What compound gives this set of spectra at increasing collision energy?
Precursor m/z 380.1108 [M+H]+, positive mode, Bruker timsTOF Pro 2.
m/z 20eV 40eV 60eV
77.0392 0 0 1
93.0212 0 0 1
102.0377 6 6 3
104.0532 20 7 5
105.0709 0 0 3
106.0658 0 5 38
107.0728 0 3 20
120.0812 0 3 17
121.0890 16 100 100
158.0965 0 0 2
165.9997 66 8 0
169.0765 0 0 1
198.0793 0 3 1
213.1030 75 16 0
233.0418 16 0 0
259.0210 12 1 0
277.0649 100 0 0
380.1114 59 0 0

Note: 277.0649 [C13H13N2O3S+] is the top peak at low CE, replaced by 121.0890 [C8H11N+] once the energy is high.
Formula: C17H21N3O3S2
Smiles: c1c(NC(=O)c2cc(S(=O)(=O)N3CCSCC3)c[nH]2)ccc(C)c1C
